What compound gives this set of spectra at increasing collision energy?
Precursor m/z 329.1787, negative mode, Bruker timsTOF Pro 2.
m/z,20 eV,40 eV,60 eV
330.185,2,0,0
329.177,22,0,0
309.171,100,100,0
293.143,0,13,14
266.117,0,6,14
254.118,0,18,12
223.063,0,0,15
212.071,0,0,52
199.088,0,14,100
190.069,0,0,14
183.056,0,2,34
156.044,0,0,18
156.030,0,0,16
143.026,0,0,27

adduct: [M-H]-
fragments: 309.171 C18H21N4O-; 293.143 C17H17N4O-; 266.117 C15H14N4O-; 254.118 C14H14N4O-; 223.063 C12H7N4O-; 212.071 C11H8N4O-; 156.044 C10H6NO-
formula: C18H23FN4O
smiles: CC(C)CC(=O)Nc1cc(-c2nnc3n2CCCCC3)ccc1F
name: N-(2-fluoro-5-{5H,6H,7H,8H,9H-[1,2,4]triazolo[4,3-a]azepin-3-yl}phenyl)-3-methylbutanamide
